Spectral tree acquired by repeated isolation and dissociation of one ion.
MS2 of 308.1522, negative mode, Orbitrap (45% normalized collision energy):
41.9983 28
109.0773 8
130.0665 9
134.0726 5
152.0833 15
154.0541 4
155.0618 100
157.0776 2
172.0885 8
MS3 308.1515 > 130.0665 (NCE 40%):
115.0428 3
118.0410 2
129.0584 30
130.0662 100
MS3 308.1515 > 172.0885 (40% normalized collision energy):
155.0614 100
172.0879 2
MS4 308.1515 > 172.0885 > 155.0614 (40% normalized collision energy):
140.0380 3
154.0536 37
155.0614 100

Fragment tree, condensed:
C17H18N5O- -(C8H10N4O)-> C9H8N-
C17H18N5O- -(C7H8N2O)-> C10H10N3- -(H3N)-> C10H7N2-
{"adduct": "[M-H]-", "formula": "C17H19N5O", "smiles": "Cc1[nH]c2ccccc2c1C=NNC(=O)c1cc(C(C)C)[nH]n1"}
